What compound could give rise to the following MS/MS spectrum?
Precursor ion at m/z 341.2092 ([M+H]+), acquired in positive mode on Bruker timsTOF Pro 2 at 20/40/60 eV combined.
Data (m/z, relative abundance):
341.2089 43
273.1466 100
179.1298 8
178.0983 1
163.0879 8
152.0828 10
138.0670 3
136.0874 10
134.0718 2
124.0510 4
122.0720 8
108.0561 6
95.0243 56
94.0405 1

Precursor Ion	C18H25N6O+
Formula	C18H24N6O
Groups	amide; aniline nitrogen; pyrazole; pyrimidine
Smiles	O=C(c1ccnn1C1CCCC1)N1CCCN(c2ncccn2)CC1
